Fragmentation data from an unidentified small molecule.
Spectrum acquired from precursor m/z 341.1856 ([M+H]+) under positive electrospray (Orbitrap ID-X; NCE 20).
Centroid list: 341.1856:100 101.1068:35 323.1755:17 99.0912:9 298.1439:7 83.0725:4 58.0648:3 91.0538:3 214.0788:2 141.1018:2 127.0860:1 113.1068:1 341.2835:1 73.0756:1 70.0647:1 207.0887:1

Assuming [M+H]+, what neutral mass results? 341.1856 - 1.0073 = 340.1783 Da.
Within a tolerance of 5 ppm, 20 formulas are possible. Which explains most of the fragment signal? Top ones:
C20H24N2O3 -1.1 ppm, 98%
C15H25ClN6O +1.4 ppm, 98%
C14H25N6O2P +1.9 ppm, 98%
C17H25FN2O4 -4.4 ppm, 98%
Candidate C20H24N2O3 preferred (-1.1 ppm, RDBE 10); candidates such as C15H25ClN6O achieve the same coverage only with more heteroatom kinds.
Assigned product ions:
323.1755 C20H23N2O2+, loss of water (H2O)
298.1439 C18H20NO3+, loss of C2H5N
101.1068 C5H13N2+, loss of C15H12O3
99.0912 C5H11N2+, loss of C15H14O3
91.0538 C7H7+, loss of C13H18N2O3; benzyl/tropylium
83.0725 C5H9N+, loss of C15H16NO3
58.0648 C3H8N+, loss of C17H17NO3
Substructure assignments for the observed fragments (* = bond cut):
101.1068 *N1CCCNCC1
99.0912 *N1CCCNCC1
91.0538 *Cc1ccccc1
83.0725 *CCCNCC*
The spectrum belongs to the C20H24N2O3 compound O=C(COc1ccc(OCc2ccccc2)cc1)N1CCCNCC1.
